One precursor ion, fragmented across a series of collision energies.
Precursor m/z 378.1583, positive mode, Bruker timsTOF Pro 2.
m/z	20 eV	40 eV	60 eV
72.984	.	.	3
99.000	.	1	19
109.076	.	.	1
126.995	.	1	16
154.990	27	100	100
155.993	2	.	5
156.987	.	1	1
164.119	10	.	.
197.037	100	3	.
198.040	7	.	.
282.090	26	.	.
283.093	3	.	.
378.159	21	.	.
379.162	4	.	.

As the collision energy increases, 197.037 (C10H10ClO2+) gives way to 154.990 (C7H4ClO2+) as the dominant ion.
{"adduct": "[M+H]+", "fragments": "282.090 C14H17ClNO3+, 197.037 C10H10ClO2+, 154.990 C7H4ClO2+, 126.995 C6H4ClO+, 99.000 C5H4Cl+", "formula": "C19H24ClN3O3", "smiles": "C(=O)(NC1CCOC1c1cn(C)nc1C)c1ccc(OC(C)C)cc1Cl"}
